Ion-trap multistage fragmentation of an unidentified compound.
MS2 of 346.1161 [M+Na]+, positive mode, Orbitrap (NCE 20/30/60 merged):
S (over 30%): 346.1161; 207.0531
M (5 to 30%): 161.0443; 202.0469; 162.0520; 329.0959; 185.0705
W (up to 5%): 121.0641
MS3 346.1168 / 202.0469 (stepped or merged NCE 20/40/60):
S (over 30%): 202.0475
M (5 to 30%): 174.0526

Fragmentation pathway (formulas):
C18H17N3NaO3+, minus C9H8N2 gives C9H9NNaO3+
{"formula": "C18H17N3O3", "smiles": "Cc1cc(=O)c(OCC(=O)Nc2cccc3cccnc23)cn1C"}
